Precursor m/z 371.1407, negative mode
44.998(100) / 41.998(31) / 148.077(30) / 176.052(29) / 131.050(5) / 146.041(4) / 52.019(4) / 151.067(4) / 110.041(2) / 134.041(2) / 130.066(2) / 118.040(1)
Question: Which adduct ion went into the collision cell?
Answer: [M+HCOO]-
Question: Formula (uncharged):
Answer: C19H19FN2O2
Question: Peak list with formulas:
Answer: 176.052 C10H7FNO-, 151.067 C8H8FN2-, 148.077 C9H10NO-, 146.041 C9H5FN-, 131.050 C9H7O-, 52.019 C3H2N-, 41.998 CNO-
Question: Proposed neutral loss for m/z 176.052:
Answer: C10H13NO3
Question: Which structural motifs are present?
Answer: amide, lactam, benzene ring, aryl fluoride
Question: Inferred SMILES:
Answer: c1cc(F)ccc1N1CC(NC(=O)CCc2ccccc2)CC1=O
Question: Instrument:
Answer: Orbitrap ID-X
Question: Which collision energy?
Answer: NCE 60
